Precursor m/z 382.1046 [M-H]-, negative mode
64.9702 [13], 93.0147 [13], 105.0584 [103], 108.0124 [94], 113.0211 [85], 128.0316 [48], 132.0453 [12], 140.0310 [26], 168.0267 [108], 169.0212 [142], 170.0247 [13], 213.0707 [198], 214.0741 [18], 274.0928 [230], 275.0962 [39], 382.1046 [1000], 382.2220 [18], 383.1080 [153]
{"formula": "C17H19F2N3O3S", "fragments": "168.0267 C8H4F2NO-; 128.0316 C6H4F2N-; 113.0211 C6H3F2-; 108.0124 C2H6NO2S-; 105.0584 C7H7N-", "smiles": "Cc1ccc(NC(=O)CNc2cc(F)cc(F)c2)cc1S(=O)(=O)N(C)C", "name": "2-[(3,5-difluorophenyl)amino]-N-[3-(dimethylsulfamoyl)-4-methylphenyl]acetamide", "instrument": "Bruker timsTOF Pro 2", "collision_energy": "20/40/60 eV combined", "ccs": "190.9"}
